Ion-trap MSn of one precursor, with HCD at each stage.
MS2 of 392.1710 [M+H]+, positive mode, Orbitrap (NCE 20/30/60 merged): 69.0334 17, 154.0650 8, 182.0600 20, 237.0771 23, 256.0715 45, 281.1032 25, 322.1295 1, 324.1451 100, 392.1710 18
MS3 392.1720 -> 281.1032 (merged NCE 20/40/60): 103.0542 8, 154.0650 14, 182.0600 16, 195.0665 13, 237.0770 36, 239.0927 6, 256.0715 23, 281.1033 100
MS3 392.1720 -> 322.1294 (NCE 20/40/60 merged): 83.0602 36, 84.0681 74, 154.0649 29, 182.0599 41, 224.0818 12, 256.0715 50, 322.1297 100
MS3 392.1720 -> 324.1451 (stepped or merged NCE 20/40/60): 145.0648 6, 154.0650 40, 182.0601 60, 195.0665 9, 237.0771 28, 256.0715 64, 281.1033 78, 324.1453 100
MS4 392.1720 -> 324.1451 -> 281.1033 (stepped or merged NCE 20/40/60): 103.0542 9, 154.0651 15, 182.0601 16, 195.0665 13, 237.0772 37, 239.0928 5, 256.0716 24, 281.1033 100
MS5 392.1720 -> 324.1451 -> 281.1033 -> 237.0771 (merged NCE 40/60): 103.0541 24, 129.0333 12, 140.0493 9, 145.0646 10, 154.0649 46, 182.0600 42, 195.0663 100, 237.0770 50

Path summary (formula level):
C21H22N5O3+ -(C6H9NO)-> C15H13N4O2+
C21H22N5O3+ -(C4H6O)-> C17H16N5O2+
C21H22N5O3+ -(C4H4O)-> C17H18N5O2+ -(C2H5N)-> C15H13N4O2+ -(C2H4O)-> C13H9N4O+
{"formula": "C21H21N5O3", "smiles": "O=C(c1cc2nc(-c3ccccc3)cc(=O)n2[nH]1)N1CCN(C(=O)C2CC2)CC1"}
